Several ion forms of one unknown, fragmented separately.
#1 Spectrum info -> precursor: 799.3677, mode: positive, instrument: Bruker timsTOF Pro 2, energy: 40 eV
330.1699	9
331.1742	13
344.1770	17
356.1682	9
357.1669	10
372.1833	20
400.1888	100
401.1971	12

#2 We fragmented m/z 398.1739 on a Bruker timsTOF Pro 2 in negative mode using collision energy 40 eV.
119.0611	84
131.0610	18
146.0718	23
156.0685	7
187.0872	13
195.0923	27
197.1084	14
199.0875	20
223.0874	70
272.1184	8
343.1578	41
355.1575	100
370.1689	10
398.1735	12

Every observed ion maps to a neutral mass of 399.1802 from 799.3677 as [2M+H]+; 399.1812 from 398.1739 as [M-H]-.
Which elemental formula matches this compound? C22H21N7O. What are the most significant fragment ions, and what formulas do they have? from the [2M+H]+ precursor, 400.1888 C22H22N7O+. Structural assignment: O=C(Nc1ccc(Cc2nnn[nH]2)cc1)C1CCn2c(cnc2-c2ccccc2)C1.
